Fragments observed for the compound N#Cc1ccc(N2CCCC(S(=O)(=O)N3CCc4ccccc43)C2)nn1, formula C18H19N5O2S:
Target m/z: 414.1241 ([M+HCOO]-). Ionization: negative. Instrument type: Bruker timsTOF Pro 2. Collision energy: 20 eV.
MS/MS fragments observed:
118.067  180 (C8H8N-), 119.037  570 (C5H3N4-), 185.080  113, 187.097  56, 236.076  1000 (C12H14NO2S-)
251.064  51, 295.050  352, 368.117  225 (C18H18N5O2S-)
